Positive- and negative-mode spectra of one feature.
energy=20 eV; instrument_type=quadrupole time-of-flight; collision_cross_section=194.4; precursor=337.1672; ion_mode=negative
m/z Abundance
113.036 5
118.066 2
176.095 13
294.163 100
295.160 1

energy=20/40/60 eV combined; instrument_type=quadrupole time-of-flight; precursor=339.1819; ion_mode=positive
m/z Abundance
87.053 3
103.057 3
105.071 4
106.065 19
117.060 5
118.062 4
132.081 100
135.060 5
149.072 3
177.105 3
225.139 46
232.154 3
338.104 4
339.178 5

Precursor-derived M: 338.1745 from 337.1672 as [M-H]-, 338.1746 from 339.1819 as [M+H]+.
FORMULA	C19H22N4O2
FRAGMENTS	from the [M+H]+ precursor, 225.139 C15H17N2+, 132.081 C9H10N+, 117.060 C8H7N+, 106.065 C7H8N+, 105.071 C8H9+
SMILES	CC(NC(N)=O)C(=O)Nc1ccc(CN2CCc3ccccc32)cc1
